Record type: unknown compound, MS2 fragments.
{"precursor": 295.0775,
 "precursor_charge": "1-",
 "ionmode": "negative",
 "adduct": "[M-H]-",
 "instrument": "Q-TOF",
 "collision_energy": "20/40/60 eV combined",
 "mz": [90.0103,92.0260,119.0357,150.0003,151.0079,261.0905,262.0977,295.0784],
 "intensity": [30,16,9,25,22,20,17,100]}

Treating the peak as [M-H]- leaves a neutral of 295.0775 + 1.0073 = 296.0848 Da.
Neutral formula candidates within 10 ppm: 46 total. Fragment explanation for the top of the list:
C11H21O5PS +0.2 ppm, 100%
C14H12N6S +1.2 ppm, 100%
C11H13FN6OS -2.6 ppm, 100%
C13H17ClN4S -5.0 ppm, 100%
C13H16N2O4S +5.7 ppm, 100%
Result: C14H12N6S (+1.2 ppm, RDBE 12). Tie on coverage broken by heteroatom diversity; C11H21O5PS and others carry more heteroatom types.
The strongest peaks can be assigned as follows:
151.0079 C5H3N4S-, loss of C9H8N2
150.0003 C5H2N4S-, loss of C9H9N2
119.0357 C5H3N4-, loss of C9H8N2S
92.0260 C4H2N3-, loss of C10H9N3S
90.0103 C4N3-, loss of C10H11N3S
Cleaved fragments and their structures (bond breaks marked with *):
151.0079 *Sc1ncc(C#N)c(N)n1
150.0003 *Sc1ncc(C#N)c(N)n1
119.0357 *c1ncc(C#N)c(N)n1
92.0260 *c1ncc(*)c(N)n1
With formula C14H12N6S, the structure that explains the spectrum is Cc1nc2ccccn2c1CSc1ncc(C#N)c(N)n1.
